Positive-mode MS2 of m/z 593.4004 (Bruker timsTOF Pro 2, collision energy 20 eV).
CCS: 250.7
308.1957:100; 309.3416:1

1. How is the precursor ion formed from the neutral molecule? [2M+Na]+
2. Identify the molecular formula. C14H27N3O3
3. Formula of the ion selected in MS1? C28H54N6NaO6+
